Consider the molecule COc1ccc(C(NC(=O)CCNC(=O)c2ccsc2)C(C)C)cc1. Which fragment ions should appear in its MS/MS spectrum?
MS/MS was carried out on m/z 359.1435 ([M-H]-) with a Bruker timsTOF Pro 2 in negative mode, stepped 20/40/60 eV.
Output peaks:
- Intense, above 30% of base peak: 359.144
- Moderate, 5-30%: 120.046; 126.002; 162.092; 220.134; 232.135
- Faint, below 5%: 118.029; 162.056; 174.056; 190.087; 205.110; 301.065
